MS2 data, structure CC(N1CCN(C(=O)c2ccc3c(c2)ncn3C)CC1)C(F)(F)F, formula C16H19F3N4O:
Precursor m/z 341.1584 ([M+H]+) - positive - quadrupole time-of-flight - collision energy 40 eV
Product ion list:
85.0763 : 4, 131.0606 : 5, 132.0686 : 39, 146.0845 : 5, 159.0559 : 91, 161.0713 : 5, 174.1032 : 2, 188.1185 : 3, 202.0980 : 5, 243.1249 : 3, 271.1558 : 8, 341.1589 : 100
Collision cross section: 186.3
